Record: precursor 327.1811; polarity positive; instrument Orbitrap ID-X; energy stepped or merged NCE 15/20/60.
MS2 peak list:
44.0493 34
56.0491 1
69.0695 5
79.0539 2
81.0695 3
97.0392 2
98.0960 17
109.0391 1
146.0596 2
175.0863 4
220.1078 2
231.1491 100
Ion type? [M+H]+. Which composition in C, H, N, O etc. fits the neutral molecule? C18H22N4O2. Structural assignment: Cc1ccc(NC(=O)N2CCCC(COc3ncccn3)C2)cc1.
